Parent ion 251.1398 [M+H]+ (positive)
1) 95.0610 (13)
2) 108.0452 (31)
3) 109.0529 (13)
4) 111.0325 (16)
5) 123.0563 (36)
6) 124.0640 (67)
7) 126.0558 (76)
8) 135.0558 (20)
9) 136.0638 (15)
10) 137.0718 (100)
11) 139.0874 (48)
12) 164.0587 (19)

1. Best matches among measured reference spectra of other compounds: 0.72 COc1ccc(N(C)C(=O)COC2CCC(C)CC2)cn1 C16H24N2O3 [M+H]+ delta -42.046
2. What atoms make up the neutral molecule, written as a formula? C13H18N2O3
3. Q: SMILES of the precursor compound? c1(OC)ccc(N(C)C(=O)COCC2CC2)cn1
4. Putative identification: 2-(cyclopropylmethoxy)-N-(6-methoxypyridin-3-yl)-N-methylacetamide
5. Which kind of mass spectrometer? Bruker timsTOF Pro 2
6. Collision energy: 40 eV
7. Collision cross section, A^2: 160.4
